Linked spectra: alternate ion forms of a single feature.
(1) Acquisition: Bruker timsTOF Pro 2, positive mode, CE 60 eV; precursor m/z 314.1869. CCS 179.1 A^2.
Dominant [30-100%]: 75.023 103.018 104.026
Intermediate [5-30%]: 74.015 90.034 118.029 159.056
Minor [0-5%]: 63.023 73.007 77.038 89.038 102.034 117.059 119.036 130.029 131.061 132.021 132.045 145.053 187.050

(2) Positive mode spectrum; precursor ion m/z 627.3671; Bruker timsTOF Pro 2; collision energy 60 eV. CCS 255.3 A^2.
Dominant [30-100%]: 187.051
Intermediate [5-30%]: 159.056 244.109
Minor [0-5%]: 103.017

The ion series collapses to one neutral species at 313.1796 from 314.1869 as [M+H]+, 313.1799 from 627.3671 as [2M+H]+.
{"formula": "C18H23N3O2", "fragments": "from the [2M+H]+ precursor, 244.109 C13H14N3O2+; 187.051 C10H7N2O2+; 159.056 C9H7N2O+", "smiles": "Cc1noc(-c2ccc(C(=O)N(C3CC3)C(C)C(C)C)cc2)n1"}
